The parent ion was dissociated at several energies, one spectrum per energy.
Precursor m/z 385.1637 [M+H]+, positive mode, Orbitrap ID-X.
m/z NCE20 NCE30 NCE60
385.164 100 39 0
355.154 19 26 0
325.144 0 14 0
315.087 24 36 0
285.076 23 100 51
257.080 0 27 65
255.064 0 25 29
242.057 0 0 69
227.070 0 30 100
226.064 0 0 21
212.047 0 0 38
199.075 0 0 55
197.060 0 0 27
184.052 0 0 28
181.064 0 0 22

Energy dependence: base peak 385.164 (C22H25O6+) at low CE -> 227.070 (C14H11O3+) at high CE.
Provide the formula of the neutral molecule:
C22H24O6
Name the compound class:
Phenylpropanoids and polyketides > Tannins > Hydrolyzable tannins
What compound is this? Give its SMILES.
COc1c2c(cc3c1-c1c(cc4c(c1OC)OCO4)CC(C)C(C)C3)OCO2
What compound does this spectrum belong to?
Schizandrin C
Genus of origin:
Schisandra
